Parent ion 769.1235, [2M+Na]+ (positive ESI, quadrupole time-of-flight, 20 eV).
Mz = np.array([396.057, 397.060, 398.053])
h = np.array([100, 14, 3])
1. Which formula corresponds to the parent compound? C16H15N5O2S2
